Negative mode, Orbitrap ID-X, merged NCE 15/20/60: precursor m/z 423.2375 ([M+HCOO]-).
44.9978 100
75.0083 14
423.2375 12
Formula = C22H34O5
Rdbe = 6
Class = Prenol lipids / Diterpenoids
Smiles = C=CC1(C)CC(OC(=O)CO)C2(C)C(C)CCC3(CCC(=O)C32)C(C)C1O
Name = Pleuromutilin
